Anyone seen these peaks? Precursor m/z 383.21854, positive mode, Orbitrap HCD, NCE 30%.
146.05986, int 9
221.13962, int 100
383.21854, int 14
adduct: [M+H]+
candidate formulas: C16H31FN2O7 (-0.7 ppm), C20H26N6O2 (-1.2 ppm), C12H28ClFN10O (-2.0 ppm); 33 CHNOPSFCl formulas within 5 ppm
formula: C20H26N6O2
fragments: 221.13962 C11H17N4O+; 146.05986 C9H8NO+
groups: alcohol; methoxy; secondary amine; nitrile; benzene ring; pyrrolidine; pyrimidine
smiles: COc1ccc(CNCC2CC(O)CN2c2cc(N(C)C)ncn2)cc1C#N
